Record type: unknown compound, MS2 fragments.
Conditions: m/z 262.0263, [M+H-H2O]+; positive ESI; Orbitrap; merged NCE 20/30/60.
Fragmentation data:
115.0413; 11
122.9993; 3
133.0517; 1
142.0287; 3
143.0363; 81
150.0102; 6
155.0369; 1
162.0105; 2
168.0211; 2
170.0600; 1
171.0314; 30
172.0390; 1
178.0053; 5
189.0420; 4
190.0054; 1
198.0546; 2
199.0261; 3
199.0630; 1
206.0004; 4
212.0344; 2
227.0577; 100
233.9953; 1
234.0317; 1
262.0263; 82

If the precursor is [M+H-H2O]+, then M = 262.0263 + 17.0033 = 279.0296 Da.
Got 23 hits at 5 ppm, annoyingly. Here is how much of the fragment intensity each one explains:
C12H10NO5P -0.3 ppm, 62%
C13H10ClNO4 -0.9 ppm, 100%
C11H6FN3O5 +1.6 ppm, 53%
C13H10ClNO4 explains m/z 227.0577 as C13H9NO3+, a fragment for which C12H10NO5P has no subformula.
Top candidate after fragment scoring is C13H10ClNO4 at -0.9 ppm with RDBE 9.
Observed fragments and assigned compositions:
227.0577 C13H9NO3+, loss of a chlorine radical (Cl)
206.0004 C10H5ClNO2+, loss of C3H4O
189.0420 C10H7NO3+, loss of C3H2Cl
178.0053 C9H5ClNO+, loss of C4H4O2
171.0314 C10H5NO2+, loss of C3H4ClO
Substructures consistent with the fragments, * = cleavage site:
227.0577 *C(=O)c1c[nH]cc1-c1cc(*)c2c(c1)OCCO2
Record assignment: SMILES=c1(Cl)cc(-c2c[nH]cc2C(=O)O)cc2c1OCCO2; formula=C13H10ClNO4
